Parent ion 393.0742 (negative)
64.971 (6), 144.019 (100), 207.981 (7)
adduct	[M-H]-
neutral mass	394.0810
formula	C15H17F3N2O5S
smiles	c1cc(S(=O)(=O)N2CCN(C(C)C)C(=O)C2)cc(C(F)(F)F)c1C(=O)O
name	4-{[3-oxo-4-(propan-2-yl)piperazin-1-yl]sulfonyl}-2-(trifluoromethyl)benzoic acid
instrument	Bruker timsTOF Pro 2
collision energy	60 eV
ccs	180.2
